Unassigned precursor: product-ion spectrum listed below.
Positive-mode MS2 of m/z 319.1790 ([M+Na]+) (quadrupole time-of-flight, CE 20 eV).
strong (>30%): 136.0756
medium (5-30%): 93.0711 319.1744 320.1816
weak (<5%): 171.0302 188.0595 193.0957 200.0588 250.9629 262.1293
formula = C19H24N2O
name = N-[3-({[(4-methylphenyl)methyl]amino}methyl)phenyl]butanamide
smiles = CCCC(=O)Nc1cccc(CNCc2ccc(C)cc2)c1
